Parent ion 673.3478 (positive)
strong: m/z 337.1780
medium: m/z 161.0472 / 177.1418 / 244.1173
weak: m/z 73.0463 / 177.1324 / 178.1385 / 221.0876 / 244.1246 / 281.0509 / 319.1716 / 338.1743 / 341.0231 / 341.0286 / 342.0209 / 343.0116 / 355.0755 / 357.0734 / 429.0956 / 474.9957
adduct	[2M+H]+
formula	C18H20N6O
fragments	337.1780 C18H21N6O+, 244.1173 C12H14N5O+, 161.0472 C7H5N4O+
name	1-[4-(phenylamino)piperidin-1-yl]-2-{[1,2,4]triazolo[1,5-a]pyrimidin-2-yl}ethan-1-one
smiles	O=C(Cc1nc2ncccn2n1)N1CCC(Nc2ccccc2)CC1
instrument	Bruker timsTOF Pro 2
collision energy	40 eV
ccs	240.4
